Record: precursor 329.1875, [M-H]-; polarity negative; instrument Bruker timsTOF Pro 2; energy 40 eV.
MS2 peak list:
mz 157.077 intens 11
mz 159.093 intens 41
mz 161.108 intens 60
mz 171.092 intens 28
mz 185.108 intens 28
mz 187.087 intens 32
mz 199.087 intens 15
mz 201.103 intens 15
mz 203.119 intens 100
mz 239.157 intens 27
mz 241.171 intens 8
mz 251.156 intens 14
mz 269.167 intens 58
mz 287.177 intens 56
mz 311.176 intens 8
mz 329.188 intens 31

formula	C19H26N2O3
smiles	CC(=O)Nc1ccc(C)c2c1CCCN2C(=O)C1CC(C)CCO1
